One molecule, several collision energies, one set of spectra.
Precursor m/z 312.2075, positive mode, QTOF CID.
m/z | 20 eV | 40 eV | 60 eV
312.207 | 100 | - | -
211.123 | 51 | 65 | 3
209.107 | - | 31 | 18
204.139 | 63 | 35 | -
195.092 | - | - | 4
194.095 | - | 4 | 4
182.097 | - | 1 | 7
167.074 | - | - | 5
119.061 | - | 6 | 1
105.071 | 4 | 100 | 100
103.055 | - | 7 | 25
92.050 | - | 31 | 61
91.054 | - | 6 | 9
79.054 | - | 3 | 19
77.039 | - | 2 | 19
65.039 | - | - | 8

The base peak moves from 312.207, C19H26N3O+, at the lowest energy to 105.071, C8H9+, at the highest.
Which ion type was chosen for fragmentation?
[M+H]+
For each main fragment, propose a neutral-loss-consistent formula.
211.123 C14H15N2+; 209.107 C14H13N2+; 204.139 C13H18NO+; 105.071 C8H9+; 103.055 C8H7+; 92.050 C6H6N+; 79.054 C6H7+; 77.039 C6H5+
Which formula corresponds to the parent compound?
C19H25N3O
Identify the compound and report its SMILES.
Cc1cccc(NCc2ccccc2CN2CCC(O)CC2)n1
